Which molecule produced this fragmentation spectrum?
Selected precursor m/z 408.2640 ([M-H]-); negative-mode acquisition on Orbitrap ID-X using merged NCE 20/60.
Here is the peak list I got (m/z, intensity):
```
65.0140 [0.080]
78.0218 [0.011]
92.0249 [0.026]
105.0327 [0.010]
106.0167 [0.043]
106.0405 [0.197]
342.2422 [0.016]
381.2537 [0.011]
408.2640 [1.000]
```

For [M-H]- the neutral molecule weighs 408.2640 + 1.0073 = 409.2713.
Note: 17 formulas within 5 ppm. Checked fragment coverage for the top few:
C18H32FN9O -0.3 ppm, 97%
C20H36ClN7 -1.9 ppm, 100%
C21H31N9 +2.5 ppm, 82%
C25H35N3O2 -4.0 ppm, 100%
Explained-intensity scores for C25H35N3O2 and C20H36ClN7 are indistinguishable; the molecular formula is C25H35N3O2 (-4.0 ppm, RDBE 10).
Interpretation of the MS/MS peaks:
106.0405 C5H4N3-, loss of C20H30O2
106.0167 C5H2N2O-, loss of C20H32NO
65.0140 C3HN2-, loss of C22H33NO2
Fragmentation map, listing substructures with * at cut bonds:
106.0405 *Cn1cc(C#N)cn1
106.0167 *C(=O)Cn1cc(*)cn1
65.0140 *c1cnn(*)c1
Matched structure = Zuranolone, C25H35N3O2, CC1(O)CCC2C(CCC3C2CCC2(C)C(C(=O)Cn4cc(C#N)cn4)CCC32)C1
